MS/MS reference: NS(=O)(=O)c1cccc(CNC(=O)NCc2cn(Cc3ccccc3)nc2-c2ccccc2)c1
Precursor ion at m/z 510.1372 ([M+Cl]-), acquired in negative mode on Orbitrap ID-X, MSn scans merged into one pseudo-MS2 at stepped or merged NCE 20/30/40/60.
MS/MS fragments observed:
m/z: 41.9984,61.9705,63.9623,77.9654,78.9733,79.9811,92.0506,119.0615,121.0773,130.0662,147.0565,156.0127,183.0237,185.0392,193.0077,211.0184,233.1093,474.1611,510.1367
RelativeIntensity: 37,8,3,3,6,13,5,4,33,3,7,11,17,60,3,100,3,72,3
assignment: CNO-,NOS-,O2S-,NO2S-,HNO2S-,H2NO2S-,-,C7H7N2-,C7H9N2-,-,C8H7N2O-,C6H6NO2S-,C7H7N2O2S-,C7H9N2O2S-,C8H5N2O2S-,C8H7N2O3S-,C16H13N2-,C25H24N5O3S-,-
